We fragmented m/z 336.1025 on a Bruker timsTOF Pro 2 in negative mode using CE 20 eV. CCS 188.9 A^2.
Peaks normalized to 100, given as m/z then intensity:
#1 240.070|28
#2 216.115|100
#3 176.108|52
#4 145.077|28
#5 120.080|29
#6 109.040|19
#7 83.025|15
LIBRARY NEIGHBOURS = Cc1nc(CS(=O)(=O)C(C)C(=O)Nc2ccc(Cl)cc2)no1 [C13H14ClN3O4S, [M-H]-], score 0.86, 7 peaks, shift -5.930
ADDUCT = [M-H]-
NEUTRAL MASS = 337.1096
FORMULA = C15H19N3O4S
PRECURSOR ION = C15H18N3O4S-
RDBE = 8
GROUPS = amide, sulfone, benzene ring
SMILES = CCc1ccc(NC(=O)C(C)S(=O)(=O)Cc2noc(C)n2)cc1
